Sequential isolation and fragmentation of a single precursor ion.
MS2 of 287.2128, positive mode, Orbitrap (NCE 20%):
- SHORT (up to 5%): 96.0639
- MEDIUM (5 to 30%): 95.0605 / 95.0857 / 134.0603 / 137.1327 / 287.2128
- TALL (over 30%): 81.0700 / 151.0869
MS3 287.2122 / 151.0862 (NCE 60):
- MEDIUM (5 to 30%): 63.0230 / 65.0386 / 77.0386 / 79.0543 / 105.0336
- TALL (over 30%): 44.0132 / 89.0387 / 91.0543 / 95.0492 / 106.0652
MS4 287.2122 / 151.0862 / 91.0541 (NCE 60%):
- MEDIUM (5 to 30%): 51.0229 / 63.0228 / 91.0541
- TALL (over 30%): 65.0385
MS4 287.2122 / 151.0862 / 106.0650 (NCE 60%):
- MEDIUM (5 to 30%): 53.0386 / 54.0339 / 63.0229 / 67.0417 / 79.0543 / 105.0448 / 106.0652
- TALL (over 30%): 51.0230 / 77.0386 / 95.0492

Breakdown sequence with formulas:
C18H27N2O+, minus C10H16 gives C8H11N2O+, minus CH4N2O gives C7H7+
C18H27N2O+, minus C10H16 gives C8H11N2O+, minus CH3NO gives C7H8N+
Q: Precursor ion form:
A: [M+H]+
Q: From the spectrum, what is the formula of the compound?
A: C18H26N2O
Q: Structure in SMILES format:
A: NC(=O)c1ccc(CNC2CCCCC23CCCC3)cc1
